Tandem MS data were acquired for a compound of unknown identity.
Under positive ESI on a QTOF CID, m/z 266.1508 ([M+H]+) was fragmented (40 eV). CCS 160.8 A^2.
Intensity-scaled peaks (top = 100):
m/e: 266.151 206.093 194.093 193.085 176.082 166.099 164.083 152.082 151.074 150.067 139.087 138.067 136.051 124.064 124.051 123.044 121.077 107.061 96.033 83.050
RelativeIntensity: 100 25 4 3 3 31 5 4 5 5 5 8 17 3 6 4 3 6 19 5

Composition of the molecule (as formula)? C13H19N3O3
Translate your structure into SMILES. COc1cc(N2CC(C)OC3(CCOC3)C2)ncn1
